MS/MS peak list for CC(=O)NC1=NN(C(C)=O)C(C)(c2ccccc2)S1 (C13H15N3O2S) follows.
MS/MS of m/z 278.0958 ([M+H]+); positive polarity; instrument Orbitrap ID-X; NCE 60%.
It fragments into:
s (> 30 %): 83.0237 100.0503 57.0445. m (5–30 %): 58.9948 119.0729 104.0493 43.0177 58.0398 43.0290 42.0337 177.0485 118.0650.
